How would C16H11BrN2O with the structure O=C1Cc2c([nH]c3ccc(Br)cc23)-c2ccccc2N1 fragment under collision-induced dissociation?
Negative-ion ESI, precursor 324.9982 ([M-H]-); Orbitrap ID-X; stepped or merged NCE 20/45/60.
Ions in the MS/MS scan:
324.9969/100
78.9184/63
294.9866/10
41.9981/8
297.0019/3
215.0610/2
